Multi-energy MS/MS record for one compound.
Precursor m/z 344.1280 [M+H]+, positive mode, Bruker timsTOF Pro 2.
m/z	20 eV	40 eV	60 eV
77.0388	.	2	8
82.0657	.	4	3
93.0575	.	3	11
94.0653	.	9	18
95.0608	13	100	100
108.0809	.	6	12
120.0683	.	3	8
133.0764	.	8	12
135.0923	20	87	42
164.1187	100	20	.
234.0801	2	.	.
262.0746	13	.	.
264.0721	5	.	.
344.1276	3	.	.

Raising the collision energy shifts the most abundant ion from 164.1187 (C9H14N3+) to 95.0608 (C5H7N2+).
{"fragments": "262.0746 C13H13ClN3O+, 164.1187 C9H14N3+, 135.0923 C8H11N2+, 133.0764 C8H9N2+, 108.0809 C7H10N+, 95.0608 C5H7N2+, 94.0653 C6H8N+, 93.0575 C6H7N+", "formula": "C17H18ClN5O", "name": "3-(3-chlorophenyl)-5-{[2-(1-methyl-1H-pyrazol-4-yl)pyrrolidin-1-yl]methyl}-1,2,4-oxadiazole", "smiles": "Cn1cc(C2CCCN2Cc2nc(-c3cccc(Cl)c3)no2)cn1"}
